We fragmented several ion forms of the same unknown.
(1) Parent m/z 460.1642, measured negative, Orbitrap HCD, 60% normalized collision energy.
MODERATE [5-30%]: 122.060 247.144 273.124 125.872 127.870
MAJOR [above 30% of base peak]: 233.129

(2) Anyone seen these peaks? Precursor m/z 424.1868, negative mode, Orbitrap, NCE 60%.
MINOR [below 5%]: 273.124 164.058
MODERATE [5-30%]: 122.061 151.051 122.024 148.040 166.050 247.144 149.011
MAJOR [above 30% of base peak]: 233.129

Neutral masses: 425.1948 from 460.1642 as [M+Cl]-, 425.1941 from 424.1868 as [M-H]-.
{"formula": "C23H27N3O5", "fragments": "from the [M-H]- precursor, 233.129 C13H17N2O2-; 151.051 C7H7N2O2-; 148.040 C8H6NO2-; 122.061 C7H8NO-; 122.024 C6H4NO2-", "smiles": "O=C(Cn1c2c(c(=O)n(C3CCCCC3)c1=O)CCC2)Nc1ccc2c(c1)OCCO2"}
